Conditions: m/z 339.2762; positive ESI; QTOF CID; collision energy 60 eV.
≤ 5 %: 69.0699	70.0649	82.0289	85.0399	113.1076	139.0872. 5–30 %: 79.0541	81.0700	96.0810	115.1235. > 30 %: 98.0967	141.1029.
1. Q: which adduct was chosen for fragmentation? [M+H]+
2. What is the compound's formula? C18H34N4O2
3. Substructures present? urea; piperidine
4. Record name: N-[(2-ethylcyclohexyl)methyl]-2-{[(methylcarbamoyl)amino]methyl}piperidine-1-carboxamide
5. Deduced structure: CCC1CCCCC1CNC(=O)N1CCCCC1CNC(=O)NC
